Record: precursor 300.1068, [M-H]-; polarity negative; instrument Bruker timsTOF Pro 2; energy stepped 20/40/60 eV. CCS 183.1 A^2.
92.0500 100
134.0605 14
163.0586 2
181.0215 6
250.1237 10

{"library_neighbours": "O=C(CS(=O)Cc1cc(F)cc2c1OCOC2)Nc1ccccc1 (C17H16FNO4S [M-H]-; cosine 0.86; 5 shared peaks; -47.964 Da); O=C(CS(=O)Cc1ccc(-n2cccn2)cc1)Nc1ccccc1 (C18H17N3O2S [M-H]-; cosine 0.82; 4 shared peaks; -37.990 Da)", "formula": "C17H19NO2S", "fragments": "181.0215 C8H7NO2S-, 134.0605 C8H8NO-, 92.0500 C6H6N-", "rdbe": "9", "groups": "amide; benzene ring", "smiles": "Cc1ccc(C)c(CS(=O)CC(=O)Nc2ccccc2)c1", "name": "2-[(2,5-dimethylphenyl)methanesulfinyl]-N-phenylacetamide"}
